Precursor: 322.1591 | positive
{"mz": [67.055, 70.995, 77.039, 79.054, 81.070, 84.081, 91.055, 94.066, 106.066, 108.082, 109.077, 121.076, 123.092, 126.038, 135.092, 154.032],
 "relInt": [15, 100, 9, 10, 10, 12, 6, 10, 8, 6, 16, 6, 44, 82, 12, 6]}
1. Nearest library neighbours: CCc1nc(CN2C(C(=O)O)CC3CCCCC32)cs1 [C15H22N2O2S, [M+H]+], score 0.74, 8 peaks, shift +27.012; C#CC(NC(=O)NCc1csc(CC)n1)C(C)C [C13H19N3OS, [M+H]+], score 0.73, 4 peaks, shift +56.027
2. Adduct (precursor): [M+H]+
3. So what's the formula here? C16H23N3O2S
4. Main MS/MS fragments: 135.092 C8H11N2+, 126.038 C6H8NS+, 123.092 C7H11N2+, 109.077 C6H9N2+, 67.055 C5H7+
5. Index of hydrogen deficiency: 7
6. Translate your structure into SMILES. CCc1nc(Cc2nc(C3CCOC3C(C)(C)C)no2)cs1
7. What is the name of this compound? 3-[(2S,3R)-2-tert-butyloxolan-3-yl]-5-[(2-ethyl-1,3-thiazol-4-yl)methyl]-1,2,4-oxadiazole
8. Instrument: Bruker timsTOF Pro 2
9. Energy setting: 60 eV
10. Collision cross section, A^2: 177.3
